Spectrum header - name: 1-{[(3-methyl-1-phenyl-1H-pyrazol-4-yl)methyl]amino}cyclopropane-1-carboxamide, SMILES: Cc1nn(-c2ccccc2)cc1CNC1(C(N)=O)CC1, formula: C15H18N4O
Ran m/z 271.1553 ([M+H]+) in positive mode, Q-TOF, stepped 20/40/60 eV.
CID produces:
mz	Relative intensity	ion
171.092	100	C11H11N2+
159.094	3
156.069	2	C10H8N2+
144.080	4
143.072	2
130.066	19
128.051	2	C9H6N+
127.054	2
104.050	2
103.054	4
91.055	2
77.039	15	C6H5+
